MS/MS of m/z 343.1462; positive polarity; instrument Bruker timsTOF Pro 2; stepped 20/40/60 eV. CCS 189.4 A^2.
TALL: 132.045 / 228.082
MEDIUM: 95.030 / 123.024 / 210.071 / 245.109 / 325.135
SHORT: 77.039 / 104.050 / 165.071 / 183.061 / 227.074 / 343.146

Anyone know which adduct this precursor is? [M+H]+. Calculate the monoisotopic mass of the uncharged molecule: 342.1380. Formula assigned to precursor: C19H20FN2O3+. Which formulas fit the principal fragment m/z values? 325.135 C19H18FN2O2+; 245.109 C14H14FN2O+; 228.082 C14H11FNO+; 227.074 C14H10FNO+; 210.071 C14H9FN+; 132.045 C8H6NO+; 123.024 C7H4FO+; 95.030 C6H4F+. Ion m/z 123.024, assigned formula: C7H4FO+. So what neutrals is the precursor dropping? H2O (water) to 325.135. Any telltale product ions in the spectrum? 77.039 = phenyl. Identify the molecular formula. C19H19FN2O3. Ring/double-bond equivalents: 11. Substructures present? amide; alcohol; benzene ring; aryl fluoride. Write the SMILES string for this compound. O=C(Nc1cccc(CNC(=O)C2(O)CCC2)c1)c1cccc(F)c1.
